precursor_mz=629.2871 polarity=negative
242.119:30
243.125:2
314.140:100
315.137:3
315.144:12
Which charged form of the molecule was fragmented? [2M-H]-
Monoisotopic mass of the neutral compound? 315.1471
Which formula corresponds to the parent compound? C18H21NO4
Candidate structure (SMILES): CC(C)(C)c1ccc(-c2ccc(C(=O)NCCC(=O)O)o2)cc1
Instrument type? Bruker timsTOF Pro 2
CE: 60 eV
CCS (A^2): 243.6
